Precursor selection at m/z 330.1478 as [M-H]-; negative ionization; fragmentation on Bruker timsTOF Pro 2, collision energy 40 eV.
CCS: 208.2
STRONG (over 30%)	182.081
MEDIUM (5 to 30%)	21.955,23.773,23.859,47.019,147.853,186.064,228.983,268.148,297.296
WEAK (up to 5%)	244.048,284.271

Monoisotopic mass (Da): 331.1532. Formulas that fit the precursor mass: C17H27ClFNS (+4.2 ppm), C17H21N3O4 (+5.6 ppm), C13H23FN5O2P (-6.8 ppm), C12H22ClN7O2 (+8.2 ppm); 44 CHNOPSFCl formulas within 10 ppm. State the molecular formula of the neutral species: C17H21N3O4. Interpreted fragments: 268.148 C16H18N3O-; 182.081 C9H12NO3-. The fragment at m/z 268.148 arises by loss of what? CH2O3. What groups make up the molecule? amide, benzene ring. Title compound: N-(2-methyl-1,3-benzoxazol-5-yl)-N'-[(oxolan-2-yl)methyl]butanediamide. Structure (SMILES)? Cc1nc2cc(NC(=O)CCC(=O)NCC3CCCO3)ccc2o1.
